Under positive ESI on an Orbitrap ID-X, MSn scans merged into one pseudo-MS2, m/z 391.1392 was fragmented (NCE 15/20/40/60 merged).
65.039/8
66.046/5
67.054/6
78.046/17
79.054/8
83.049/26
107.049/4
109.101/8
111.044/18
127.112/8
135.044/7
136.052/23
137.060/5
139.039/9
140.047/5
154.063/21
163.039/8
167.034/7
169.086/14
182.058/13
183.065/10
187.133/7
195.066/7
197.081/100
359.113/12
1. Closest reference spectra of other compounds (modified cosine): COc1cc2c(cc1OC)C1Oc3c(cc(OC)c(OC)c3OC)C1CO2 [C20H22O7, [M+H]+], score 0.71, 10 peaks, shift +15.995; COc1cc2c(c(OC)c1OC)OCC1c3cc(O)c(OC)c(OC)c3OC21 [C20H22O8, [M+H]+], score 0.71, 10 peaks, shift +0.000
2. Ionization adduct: [M+H]+
3. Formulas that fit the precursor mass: C21H26O3S2 (-1.1 ppm), C20H22O8 (+1.2 ppm), C12H28FN4O3PS2 (-1.3 ppm), C21H24ClFN2S (-3.5 ppm), C14H23N4O7P (+3.8 ppm); 71 CHNOPSFCl formulas within 5 ppm
4. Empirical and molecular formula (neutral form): C20H22O8
5. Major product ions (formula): 197.081 C10H13O4+; 182.058 C9H10O4+; 169.086 C9H13O3+; 154.063 C8H10O3+; 136.052 C8H8O2+; 111.044 C6H7O2+; 83.049 C5H7O+; 78.046 C6H6+
6. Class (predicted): Isoflavanquinones
7. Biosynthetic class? Shikimates and Phenylpropanoids / Lignans / Dibenzocyclooctadienes lignans
8. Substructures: ketone; methoxy; benzene ring
9. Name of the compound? Abruquinone b
10. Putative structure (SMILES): COC1=C(OC)C(=O)C(C2COc3c(cc(OC)c(OC)c3OC)C2)=CC1=O
11. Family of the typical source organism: Fabaceae
